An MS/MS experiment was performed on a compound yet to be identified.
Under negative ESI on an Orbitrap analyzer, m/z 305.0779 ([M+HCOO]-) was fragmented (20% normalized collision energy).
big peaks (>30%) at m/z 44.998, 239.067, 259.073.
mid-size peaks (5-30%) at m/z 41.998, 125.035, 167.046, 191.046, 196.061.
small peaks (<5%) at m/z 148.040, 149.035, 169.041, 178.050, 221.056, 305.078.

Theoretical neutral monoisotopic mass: 260.0808
Formula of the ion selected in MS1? C11H14FN2O7-
Interpreted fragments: 259.073 C10H12FN2O5-, 239.067 C10H11N2O5-, 196.061 C9H10NO4-, 191.046 C9H7N2O3-, 125.035 C5H5N2O2-
Formula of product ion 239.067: C10H11N2O5-
What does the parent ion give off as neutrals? CH2O2 (formic acid from the adduct) to 259.073
Key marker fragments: 41.998 = cyanate
Based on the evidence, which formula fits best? C10H13FN2O5
Compute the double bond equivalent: 5
Is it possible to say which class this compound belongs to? Nucleosides, nucleotides, and analogues > Pyrimidine nucleosides > Pyrimidine 2-deoxyribonucleosides
What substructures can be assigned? alcohol; pyrimidine
Identify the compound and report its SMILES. Cc1cn(C2OC(CO)C(O)C2F)c(=O)[nH]c1=O
What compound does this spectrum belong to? Clevudine
